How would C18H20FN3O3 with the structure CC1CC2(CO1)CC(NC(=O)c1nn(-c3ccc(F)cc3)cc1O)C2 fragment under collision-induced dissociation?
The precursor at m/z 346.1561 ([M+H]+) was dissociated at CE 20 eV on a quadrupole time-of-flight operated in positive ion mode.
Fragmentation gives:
<5%:
239.1197; 140.1074 [C8H14NO+]; 112.1125 [C7H14N+]; 111.0806 [C7H11O+]; 95.0853 [C7H11+]; 83.0858 [C6H11+]; 79.0544 [C6H7+]
5-30%:
222.0684 [C10H9FN3O2+]; 168.1026; 125.0959 [C8H13O+]; 107.0858 [C8H11+]; 81.0701 [C6H9+]
>30%:
346.1571 [C18H21FN3O3+]; 205.0411 [C10H6FN2O2+]; 182.0981
